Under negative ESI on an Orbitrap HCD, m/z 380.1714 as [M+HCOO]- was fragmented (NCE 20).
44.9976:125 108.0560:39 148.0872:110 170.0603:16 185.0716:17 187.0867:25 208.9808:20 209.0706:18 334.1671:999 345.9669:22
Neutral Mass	335.1746
Candidate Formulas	C11H22F5N5O (-3.7 ppm), C19H26FNOS (+3.8 ppm), C19H21N5O (-4.2 ppm); 13 CHNOPSFCl formulas within 5 ppm
Formula	C19H21N5O
Fragments	148.0872 C8H10N3-, 108.0560 C5H6N3-
Smiles	Cc1ccc(N2CC(N(C)C(=O)Cc3c[nH]c4ccccc34)C2)nn1
Name	2-(1H-indol-3-yl)-N-methyl-N-[1-(6-methylpyridazin-3-yl)azetidin-3-yl]acetamide
